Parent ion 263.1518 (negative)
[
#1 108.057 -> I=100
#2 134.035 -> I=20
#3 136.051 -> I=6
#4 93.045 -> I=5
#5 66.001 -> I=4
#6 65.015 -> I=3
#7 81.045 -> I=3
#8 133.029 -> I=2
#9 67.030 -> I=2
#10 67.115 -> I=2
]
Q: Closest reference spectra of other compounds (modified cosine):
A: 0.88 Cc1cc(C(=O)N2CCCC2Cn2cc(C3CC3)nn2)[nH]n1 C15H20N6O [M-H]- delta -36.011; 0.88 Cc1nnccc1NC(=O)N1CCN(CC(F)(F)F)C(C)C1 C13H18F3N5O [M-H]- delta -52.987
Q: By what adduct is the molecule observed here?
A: [M-H]-
Q: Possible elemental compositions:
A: C13H20N4O2 (+1.7 ppm), C10H21FN4O3 (-2.6 ppm), C12H24O6 (+6.8 ppm); 7 CHNOPSFCl formulas within 10 ppm
Q: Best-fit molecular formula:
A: C13H20N4O2
Q: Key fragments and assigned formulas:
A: 136.051 C6H6N3O-; 134.035 C6H4N3O-; 108.057 C5H6N3-; 93.045 C5H5N2-; 81.045 C4H5N2-; 66.001 C3NO-; 65.015 C3HN2-
Q: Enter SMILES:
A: COC1(C)CCCN(C(=O)Nc2ccnnc2C)C1
Q: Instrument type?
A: Bruker timsTOF Pro 2
Q: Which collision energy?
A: 60 eV
Q: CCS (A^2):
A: 165.0
